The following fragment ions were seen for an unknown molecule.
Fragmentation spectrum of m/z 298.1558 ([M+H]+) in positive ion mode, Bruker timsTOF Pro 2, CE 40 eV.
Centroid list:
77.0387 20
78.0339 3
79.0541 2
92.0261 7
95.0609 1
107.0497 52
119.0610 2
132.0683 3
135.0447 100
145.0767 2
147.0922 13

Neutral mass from [M+H]+: 298.1558 - 1.0073 = 297.1485 Da.
My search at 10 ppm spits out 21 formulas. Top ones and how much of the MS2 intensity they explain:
C14H20FN3O3 -1.2 ppm, 100%
C17H19N3O2 +2.7 ppm, 100%
C14H23N3O2S -8.7 ppm, 100%
Coverage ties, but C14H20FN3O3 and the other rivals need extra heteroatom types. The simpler C17H19N3O2 is right (+2.7 ppm; RDBE 10).
Product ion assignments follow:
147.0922 C9H11N2+, loss of C8H9NO2
135.0447 C8H7O2+, loss of C9H13N3; methylenedioxybenzyl or methoxybenzoyl
132.0683 C8H8N2+, loss of C9H12NO2
107.0497 C7H7O+, loss of C10H13N3O
77.0387 C6H5+, loss of C11H15N3O2; phenyl
Likely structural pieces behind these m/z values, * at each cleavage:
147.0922 *C1CCN(c2ccccn2)C1
135.0447 *C(=O)c1cccc(OC)c1
132.0683 *CCN(C*)c1ccccn1
107.0497 *c1cccc(OC)c1
The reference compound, c1cccnc1N1CCC(NC(=O)c2cccc(OC)c2)C1, has the formula C17H19N3O2.
